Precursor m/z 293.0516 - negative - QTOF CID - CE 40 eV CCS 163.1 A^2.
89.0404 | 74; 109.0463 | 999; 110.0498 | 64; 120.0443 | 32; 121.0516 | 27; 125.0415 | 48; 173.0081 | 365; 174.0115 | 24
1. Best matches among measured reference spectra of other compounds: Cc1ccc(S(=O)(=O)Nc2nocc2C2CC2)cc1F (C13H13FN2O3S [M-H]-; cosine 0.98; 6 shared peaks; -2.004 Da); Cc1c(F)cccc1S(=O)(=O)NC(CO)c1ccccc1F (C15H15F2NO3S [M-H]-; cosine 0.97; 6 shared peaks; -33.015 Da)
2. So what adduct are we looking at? [M-H]-
3. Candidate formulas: C12H11FN4O2S (+0.7 ppm), C11H16ClFN2O2S (-5.5 ppm), C12H14N4OS2 (-6.9 ppm); 61 CHNOPSFCl formulas within 10 ppm
4. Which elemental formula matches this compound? C12H11FN4O2S
5. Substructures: nitrile; sulfonamide; benzene ring; pyrazole; aryl fluoride
6. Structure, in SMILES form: c1(S(=O)(=O)Nc2[nH]nc(C)c2C#N)ccc(C)c(F)c1
7. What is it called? N-(4-cyano-3-methyl-1H-pyrazol-5-yl)-3-fluoro-4-methylbenzene-1-sulfonamide
